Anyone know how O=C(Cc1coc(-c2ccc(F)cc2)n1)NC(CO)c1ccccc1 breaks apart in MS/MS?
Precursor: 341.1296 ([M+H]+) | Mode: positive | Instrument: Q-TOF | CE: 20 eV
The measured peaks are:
#1 221.0729=100 (C11H10FN2O2+)
#2 323.1199=69 (C19H16FN2O2+)
#3 121.0655=40
#4 176.0512=31 (C10H7FNO+)
#5 204.0462=29 (C11H7FNO2+)
#6 203.0623=29 (C11H8FN2O+)
#7 120.0813=23 (C8H10N+)
#8 324.1038=12 (C19H15FNO3+)
#9 103.0547=9 (C8H7+)
#10 341.1305=8 (C19H18FN2O3+)
#11 222.0573=5
#12 79.0547=2 (C6H7+)
CCS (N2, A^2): 182.9
